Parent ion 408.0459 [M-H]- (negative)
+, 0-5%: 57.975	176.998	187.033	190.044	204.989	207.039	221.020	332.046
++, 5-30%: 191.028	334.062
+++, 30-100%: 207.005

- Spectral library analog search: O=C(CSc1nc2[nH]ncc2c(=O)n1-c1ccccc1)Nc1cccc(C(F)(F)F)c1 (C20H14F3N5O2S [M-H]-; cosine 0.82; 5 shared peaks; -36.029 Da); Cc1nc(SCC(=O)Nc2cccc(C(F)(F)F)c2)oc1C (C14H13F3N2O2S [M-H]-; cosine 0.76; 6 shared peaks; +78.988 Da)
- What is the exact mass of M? 409.0530
- MolecularFormula: C18H14F3N3OS2
- Putative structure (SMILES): O=C(CSc1ncnc2sc3c(c12)CCC3)Nc1cccc(C(F)(F)F)c1
- State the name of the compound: 2-(6,7-dihydro-5H-cyclopenta[4,5]thieno[2,3-d]pyrimidin-4-ylsulfanyl)-N-[3-(trifluoromethyl)phenyl]acetamide
- Instrument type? Orbitrap ID-X
- Which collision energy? NCE 60
